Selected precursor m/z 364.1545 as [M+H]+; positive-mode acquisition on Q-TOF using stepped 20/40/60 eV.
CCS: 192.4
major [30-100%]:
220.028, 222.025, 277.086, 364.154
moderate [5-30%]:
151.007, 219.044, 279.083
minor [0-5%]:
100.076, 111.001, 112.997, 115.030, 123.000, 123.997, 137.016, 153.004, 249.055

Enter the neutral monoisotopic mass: 363.1462
Elemental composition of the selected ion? C17H23ClN5O2+
What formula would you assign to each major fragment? 277.086 C13H14ClN4O+, 220.028 C10H7ClN3O+, 111.001 C6H4Cl+
What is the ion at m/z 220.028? C10H7ClN3O+
Parent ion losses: C4H9NO (morpholine) to 277.086
What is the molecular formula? C17H22ClN5O2
What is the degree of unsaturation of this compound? 9
Substructures: amide, tertiary amine, benzene ring, morpholine, aryl chloride
Suggested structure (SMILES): Cc1nn(-c2cccc(Cl)c2)nc1C(=O)NCCCN1CCOCC1
